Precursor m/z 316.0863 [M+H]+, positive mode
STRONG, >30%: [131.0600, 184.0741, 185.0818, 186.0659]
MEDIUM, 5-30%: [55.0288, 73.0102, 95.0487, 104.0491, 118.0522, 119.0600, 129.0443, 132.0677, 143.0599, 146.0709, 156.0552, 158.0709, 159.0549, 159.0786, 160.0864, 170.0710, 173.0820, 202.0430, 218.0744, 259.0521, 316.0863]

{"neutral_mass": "315.0790", "formula": "C14H13N5O2S", "fragments": "185.0818 C10H9N4+; 184.0741 C10H8N4+; 160.0864 C9H10N3+; 159.0786 C9H9N3+; 73.0102 C3H5S+", "smiles": "CC(=O)CSc1nnc(-c2cnn(-c3ccccc3)c2N)o1", "instrument": "Orbitrap ID-X", "collision_energy": "NCE 45%"}
